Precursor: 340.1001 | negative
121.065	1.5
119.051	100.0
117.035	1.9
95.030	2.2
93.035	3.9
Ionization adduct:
[M-H]-
Composition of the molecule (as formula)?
C19H16FNO4
Functional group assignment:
carboxylic acid; benzene ring; aryl fluoride
Structure, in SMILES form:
O=C(O)CCc1ccc(OCc2coc(-c3cccc(F)c3)n2)cc1
Which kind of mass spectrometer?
Bruker timsTOF Pro 2
Which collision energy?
60 eV
Collision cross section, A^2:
182.9
